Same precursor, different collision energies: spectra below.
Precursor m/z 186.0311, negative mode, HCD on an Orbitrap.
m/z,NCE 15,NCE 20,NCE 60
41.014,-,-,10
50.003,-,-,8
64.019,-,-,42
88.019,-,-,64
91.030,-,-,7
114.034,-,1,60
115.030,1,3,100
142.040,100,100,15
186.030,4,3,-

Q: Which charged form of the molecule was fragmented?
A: [M-H]-
Q: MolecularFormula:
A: C9H5N3O2
Q: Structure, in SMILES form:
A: N#Cc1ccn2ncc(C(=O)O)c2c1
